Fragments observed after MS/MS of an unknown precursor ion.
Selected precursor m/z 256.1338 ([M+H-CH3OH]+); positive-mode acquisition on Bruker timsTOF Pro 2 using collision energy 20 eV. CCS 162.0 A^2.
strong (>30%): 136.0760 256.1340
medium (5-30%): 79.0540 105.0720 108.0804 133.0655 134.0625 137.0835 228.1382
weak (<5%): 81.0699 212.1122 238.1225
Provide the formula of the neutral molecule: C17H21NO3
Substructures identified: methoxy, benzene ring
Propose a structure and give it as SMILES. COCCc1ccc(OCc2noc3c2CCCC3)cc1
Name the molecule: 3-{[4-(2-methoxyethyl)phenoxy]methyl}-4,5,6,7-tetrahydro-1,2-benzoxazole
